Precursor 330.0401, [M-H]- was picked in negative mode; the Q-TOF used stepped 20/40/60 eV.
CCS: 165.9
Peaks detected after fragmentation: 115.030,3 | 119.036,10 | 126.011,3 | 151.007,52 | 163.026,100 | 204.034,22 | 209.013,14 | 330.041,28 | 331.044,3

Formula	C14H10ClN5O3
Name	N-(2-chlorophenyl)-2-[5-oxo-3-(pyrimidin-2-yl)-4,5-dihydro-1,2,4-oxadiazol-4-yl]acetamide
Smiles	O=C(Cn1c(-c2ncccn2)noc1=O)Nc1ccccc1Cl
